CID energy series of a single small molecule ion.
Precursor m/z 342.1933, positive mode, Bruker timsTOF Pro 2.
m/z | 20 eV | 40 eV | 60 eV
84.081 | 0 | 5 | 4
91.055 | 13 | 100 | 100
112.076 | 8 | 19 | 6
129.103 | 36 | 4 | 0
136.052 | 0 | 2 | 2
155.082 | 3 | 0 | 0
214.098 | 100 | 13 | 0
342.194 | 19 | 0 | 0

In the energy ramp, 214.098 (C12H12N3O+) starts as the base peak and 91.055 (C7H7+) ends as it.
Q: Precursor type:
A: [M+H]+
Q: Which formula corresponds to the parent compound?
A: C18H23N5O2
Q: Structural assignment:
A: C1CC(C(N)=O)CCN1C(=O)Nc1cc(C)nn1Cc1ccccc1
